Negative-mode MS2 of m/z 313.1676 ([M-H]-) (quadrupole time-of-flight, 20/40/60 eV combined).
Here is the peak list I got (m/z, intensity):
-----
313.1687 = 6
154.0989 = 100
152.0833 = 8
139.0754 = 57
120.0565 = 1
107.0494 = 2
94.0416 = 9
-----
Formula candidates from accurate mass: C17H22N4O2 (+1.9 ppm), C15H27N2O3P (-3.4 ppm), C14H26ClF3N2 (+3.9 ppm), C14H28F2O3S (+6.9 ppm), C15H21F3N4 (+9.7 ppm); 28 CHNOPSFCl formulas within 10 ppm
Molecular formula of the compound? C17H22N4O2
Common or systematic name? 1-(2,3-dihydro-1H-inden-2-yl)-3-[3-(2-methoxyethyl)-1-methyl-1H-pyrazol-5-yl]urea
Suggested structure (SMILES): COCCc1cc(NC(=O)NC2Cc3ccccc3C2)n(C)n1
